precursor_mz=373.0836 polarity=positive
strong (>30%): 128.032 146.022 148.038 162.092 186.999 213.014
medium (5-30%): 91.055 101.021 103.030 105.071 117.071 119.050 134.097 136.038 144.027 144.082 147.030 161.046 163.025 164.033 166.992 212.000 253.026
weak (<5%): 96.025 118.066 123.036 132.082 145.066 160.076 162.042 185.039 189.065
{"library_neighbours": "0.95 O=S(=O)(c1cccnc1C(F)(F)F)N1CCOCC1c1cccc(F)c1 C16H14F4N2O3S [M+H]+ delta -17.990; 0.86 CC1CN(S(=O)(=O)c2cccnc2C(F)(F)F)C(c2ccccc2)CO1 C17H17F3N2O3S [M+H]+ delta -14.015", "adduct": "[M+H]+", "neutral_mass": "372.0755", "formula": "C16H15F3N2O3S", "smiles": "O=S(=O)(c1cccnc1C(F)(F)F)N1CCOCC1c1ccccc1", "name": "3-phenyl-4-{[2-(trifluoromethyl)pyridin-3-yl]sulfonyl}morpholine", "instrument": "Bruker timsTOF Pro 2", "collision_energy": "40 eV", "ccs": "170.0"}
